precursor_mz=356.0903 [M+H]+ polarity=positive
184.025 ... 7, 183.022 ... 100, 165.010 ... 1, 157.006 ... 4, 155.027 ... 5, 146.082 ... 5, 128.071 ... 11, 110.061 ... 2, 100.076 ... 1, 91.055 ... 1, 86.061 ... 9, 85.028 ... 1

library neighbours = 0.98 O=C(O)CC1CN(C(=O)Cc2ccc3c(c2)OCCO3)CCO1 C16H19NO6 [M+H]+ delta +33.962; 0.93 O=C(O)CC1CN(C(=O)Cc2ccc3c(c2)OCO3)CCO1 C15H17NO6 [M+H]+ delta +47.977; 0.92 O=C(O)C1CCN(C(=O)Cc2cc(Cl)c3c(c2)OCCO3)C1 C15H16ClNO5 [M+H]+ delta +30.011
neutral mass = 355.0823
candidate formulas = C15H10FN7O3 (+0.3 ppm), C16H18ClNO6 (+2.1 ppm), C10H18F5N3OS2 (+5.3 ppm), C7H14F5N7O2S (-5.5 ppm); 112 CHNOPSFCl formulas within 10 ppm
formula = C16H18ClNO6
fragments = 183.022 C9H8ClO2+, 155.027 C8H8ClO+, 146.082 C6H12NO3+, 128.071 C6H10NO2+, 86.061 C4H8NO+
groups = carboxylic acid, amide, benzene ring, morpholine, aryl chloride
smiles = O=C(O)CC1CN(C(=O)Cc2cc(Cl)c3c(c2)OCCO3)CCO1
instrument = Bruker timsTOF Pro 2
collision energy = 40 eV
ccs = 183.6
